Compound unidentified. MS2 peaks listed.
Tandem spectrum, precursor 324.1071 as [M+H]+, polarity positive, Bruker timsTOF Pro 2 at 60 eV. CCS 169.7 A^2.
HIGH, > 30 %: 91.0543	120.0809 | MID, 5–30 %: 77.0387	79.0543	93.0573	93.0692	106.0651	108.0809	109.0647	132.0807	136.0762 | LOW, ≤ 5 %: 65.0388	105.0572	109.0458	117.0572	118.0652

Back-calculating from [M+H]+, 324.1071 - 1.0073 yields a neutral mass of 323.0998 Da.
Mass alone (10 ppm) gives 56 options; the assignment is C16H18FNO3S, error +2.1 ppm, RDBE 8.
So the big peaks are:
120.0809 C8H10N+, loss of C8H9FO3S
109.0647 C7H9O+, loss of C9H10FNO2S
108.0809 C7H10N+, loss of C9H9FO3S
106.0651 C7H8N+, loss of C9H11FO3S
93.0692 C7H9+, loss of C9H10FNO3S
91.0543 C7H7+, loss of C9H12FNO3S
79.0543 C6H7+, loss of C10H12FNO3S
77.0387 C6H5+, loss of C10H14FNO3S; phenyl
65.0388 C5H5+, loss of C11H14FNO3S
Bond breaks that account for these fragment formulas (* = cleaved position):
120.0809 *N(C)c1ccc(C)cc1
109.0647 *COc1ccc(*)cc1
93.0692 *c1ccc(C)cc1
91.0543 *c1ccc(C)cc1
Result: 2-(4-fluorophenoxy)-N-methyl-N-(4-methylphenyl)ethane-1-sulfonamide | C16H18FNO3S | Cc1ccc(N(C)S(=O)(=O)CCOc2ccc(F)cc2)cc1
